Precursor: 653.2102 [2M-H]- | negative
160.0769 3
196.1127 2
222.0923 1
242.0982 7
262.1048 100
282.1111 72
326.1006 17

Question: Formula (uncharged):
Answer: C16H16F3NO3
Question: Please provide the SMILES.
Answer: O=C(c1ccc2c(c1)CCC2)N1CCC(C(=O)O)(C(F)(F)F)C1
Question: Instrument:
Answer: Bruker timsTOF Pro 2
Question: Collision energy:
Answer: 40 eV
Question: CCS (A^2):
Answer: 236.6
